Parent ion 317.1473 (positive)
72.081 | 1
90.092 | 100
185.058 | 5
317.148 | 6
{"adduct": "[M+H]+", "neutral_mass": "316.1399", "formula": "C15H19F3N2O2", "precursor_ion": "C15H20F3N2O2+", "smiles": "OCC(CC)NC(=O)NC1(C(F)(F)F)CCc2ccccc21", "instrument": "Bruker timsTOF Pro 2", "collision_energy": "20 eV", "ccs": "163.7"}
